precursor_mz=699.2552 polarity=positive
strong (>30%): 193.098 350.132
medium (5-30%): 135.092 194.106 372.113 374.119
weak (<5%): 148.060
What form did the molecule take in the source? [2M+H]+. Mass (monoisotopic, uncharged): 349.1238. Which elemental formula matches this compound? C17H17F2N3O3. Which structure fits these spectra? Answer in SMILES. COCC(=O)Nc1cccc(NCC(=O)Nc2ccc(F)c(F)c2)c1. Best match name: N-(3,4-difluorophenyl)-2-{[3-(2-methoxyacetamido)phenyl]amino}acetamide. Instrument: Bruker timsTOF Pro 2. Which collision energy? stepped 20/40/60 eV. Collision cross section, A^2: 255.0.
